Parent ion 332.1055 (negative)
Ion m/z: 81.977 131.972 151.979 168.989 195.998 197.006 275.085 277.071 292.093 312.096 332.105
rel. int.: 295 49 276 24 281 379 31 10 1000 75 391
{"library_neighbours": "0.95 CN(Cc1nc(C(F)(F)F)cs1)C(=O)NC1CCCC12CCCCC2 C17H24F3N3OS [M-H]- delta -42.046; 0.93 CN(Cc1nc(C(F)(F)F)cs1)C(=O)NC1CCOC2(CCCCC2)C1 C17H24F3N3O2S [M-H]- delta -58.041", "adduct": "[M-H]-", "candidate_formulas": "C16H16FN3O4 (+0.9 ppm), C14H18F3N3OS (+1.5 ppm), C9H13F6N7 (-2.7 ppm), C10H18F3N3O6 (-6.0 ppm), C11H14F3N7O2 (-10.0 ppm); 68 CHNOPSFCl formulas within 10 ppm", "formula": "C14H18F3N3OS", "precursor_ion": "C14H17F3N3OS-", "smiles": "CN(Cc1nc(C(F)(F)F)cs1)C(=O)NCC1CC=CCC1", "instrument": "Bruker timsTOF Pro 2", "collision_energy": "20/40/60 eV combined", "ccs": "172.8"}
